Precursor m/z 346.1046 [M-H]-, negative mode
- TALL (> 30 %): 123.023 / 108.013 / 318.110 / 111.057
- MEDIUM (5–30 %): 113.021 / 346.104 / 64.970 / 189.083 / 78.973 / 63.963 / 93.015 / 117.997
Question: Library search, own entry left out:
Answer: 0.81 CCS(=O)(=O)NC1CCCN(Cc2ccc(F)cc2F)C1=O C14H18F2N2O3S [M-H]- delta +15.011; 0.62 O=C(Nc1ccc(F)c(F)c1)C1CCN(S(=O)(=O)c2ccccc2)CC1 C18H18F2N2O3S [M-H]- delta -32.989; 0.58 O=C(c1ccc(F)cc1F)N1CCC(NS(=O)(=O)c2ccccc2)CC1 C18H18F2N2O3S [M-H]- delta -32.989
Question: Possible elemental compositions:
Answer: C14H19F2N3O3S (+1.0 ppm), C12H24F2NO4PS (-3.7 ppm), C9H17F4N7OS (-9.4 ppm); 78 CHNOPSFCl formulas within 10 ppm
Question: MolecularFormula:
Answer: C14H19F2N3O3S
Question: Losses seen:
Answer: CO (carbon monoxide) to 318.110
Question: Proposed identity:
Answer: 1-[(2,4-difluorophenyl)methyl]-3-[(dimethylsulfamoyl)amino]piperidin-2-one
Question: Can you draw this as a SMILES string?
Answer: CN(C)S(=O)(=O)NC1CCCN(Cc2ccc(F)cc2F)C1=O
Question: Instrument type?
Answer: Bruker timsTOF Pro 2
Question: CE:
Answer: 40 eV
Question: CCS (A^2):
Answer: 174.9
